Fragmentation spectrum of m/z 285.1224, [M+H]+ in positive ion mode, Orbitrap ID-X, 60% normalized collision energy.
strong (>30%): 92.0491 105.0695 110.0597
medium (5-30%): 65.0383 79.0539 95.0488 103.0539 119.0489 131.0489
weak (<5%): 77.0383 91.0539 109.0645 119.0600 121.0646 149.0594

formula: C16H16N2O3
smiles: Cc1cccc(C(=O)NCCc2ccc(C(=O)O)cc2)n1
